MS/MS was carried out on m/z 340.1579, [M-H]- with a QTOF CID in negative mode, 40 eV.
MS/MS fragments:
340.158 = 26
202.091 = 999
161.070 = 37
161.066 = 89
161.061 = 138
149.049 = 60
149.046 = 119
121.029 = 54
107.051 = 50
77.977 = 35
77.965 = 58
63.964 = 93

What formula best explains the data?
C17H27NO4S
Unsaturation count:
5
Annotated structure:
COc1ccc(OC)cc1C(C)NS(=O)(=O)CC1CCCCC1
